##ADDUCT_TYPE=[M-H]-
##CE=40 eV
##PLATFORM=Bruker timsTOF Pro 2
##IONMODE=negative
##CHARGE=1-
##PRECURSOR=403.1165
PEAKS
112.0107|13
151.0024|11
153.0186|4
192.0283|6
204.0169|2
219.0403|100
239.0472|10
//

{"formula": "C18H18F2N6OS", "fragments": "239.0472 C11H9F2N2S-, 219.0403 C11H8FN2S-, 192.0283 C10H7FNS-", "smiles": "Cc1nc(NC(=O)NCc2nnc3n2CCC3)sc1Cc1ccc(F)cc1F"}
